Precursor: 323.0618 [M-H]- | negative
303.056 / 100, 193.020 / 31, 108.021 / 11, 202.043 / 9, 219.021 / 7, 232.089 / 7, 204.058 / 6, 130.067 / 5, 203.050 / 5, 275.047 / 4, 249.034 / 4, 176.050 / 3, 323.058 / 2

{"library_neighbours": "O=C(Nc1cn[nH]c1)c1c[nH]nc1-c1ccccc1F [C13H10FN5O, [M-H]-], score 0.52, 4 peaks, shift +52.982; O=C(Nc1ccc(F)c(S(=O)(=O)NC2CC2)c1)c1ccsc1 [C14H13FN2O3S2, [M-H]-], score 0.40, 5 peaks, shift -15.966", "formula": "C13H13FN4O3S", "groups": "amide; sulfonamide; benzene ring; pyrazole; aryl fluoride", "name": "3-(cyclopropylsulfamoyl)-4-fluoro-N-(1H-pyrazol-4-yl)benzamide", "smiles": "c1(NC(=O)c2ccc(F)c(S(=O)(=O)NC3CC3)c2)cn[nH]c1", "instrument": "Bruker timsTOF Pro 2", "collision_energy": "20/40/60 eV combined", "ccs": "176.5"}
